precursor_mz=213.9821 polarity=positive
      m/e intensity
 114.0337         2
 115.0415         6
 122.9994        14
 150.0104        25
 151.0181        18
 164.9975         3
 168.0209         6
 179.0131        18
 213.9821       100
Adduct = [M+H]+
Formula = C9H5Cl2NO
Fragments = 179.0131 C9H6ClNO+; 151.0181 C8H6ClN+; 150.0104 C8H5ClN+; 115.0415 C8H5N+
Smiles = Oc1c(Cl)cc(Cl)c2cccnc12
Name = chloroxine
Instrument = Orbitrap ID-X
Collision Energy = NCE 20/60 merged
